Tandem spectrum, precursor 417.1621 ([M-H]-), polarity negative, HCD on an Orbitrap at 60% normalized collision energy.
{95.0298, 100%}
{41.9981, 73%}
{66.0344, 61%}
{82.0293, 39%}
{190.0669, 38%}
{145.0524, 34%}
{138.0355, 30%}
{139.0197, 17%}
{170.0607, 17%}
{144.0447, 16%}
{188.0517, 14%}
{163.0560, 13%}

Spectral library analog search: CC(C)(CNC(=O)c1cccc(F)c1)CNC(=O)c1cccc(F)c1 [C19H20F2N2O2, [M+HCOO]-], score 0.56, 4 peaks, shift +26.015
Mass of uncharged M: 418.1693
Assigned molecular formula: C25H23FN2O3
Interpreted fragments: 190.0669 C11H9FNO-, 188.0517 C11H7FNO-, 170.0607 C11H8NO-, 163.0560 C10H8FO-, 95.0298 C6H4F-, 82.0293 C4H4NO-, 66.0344 C4H4N-, 41.9981 CNO-
Which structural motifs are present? amide; alcohol; benzene ring; pyrrolidine; aryl fluoride
Structure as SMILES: O=C(NCc1ccc(-c2ccccc2)cc1)C1CC(O)CN1C(=O)c1ccc(F)cc1
